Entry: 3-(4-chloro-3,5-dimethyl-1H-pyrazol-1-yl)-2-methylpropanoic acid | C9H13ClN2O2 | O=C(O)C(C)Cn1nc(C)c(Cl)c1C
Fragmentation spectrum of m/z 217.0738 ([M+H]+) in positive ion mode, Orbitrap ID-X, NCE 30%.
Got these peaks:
**Large (30-100%)** 69.033 [C4H5O+]
**Medium (5-30%)** 41.038 [C3H5+],143.037 [C6H8ClN2+],199.063 [C9H12ClN2O+]
**Small (0-5%)** 87.044 [C4H7O2+],131.037 [C5H8ClN2+],217.074 [C9H14ClN2O2+]
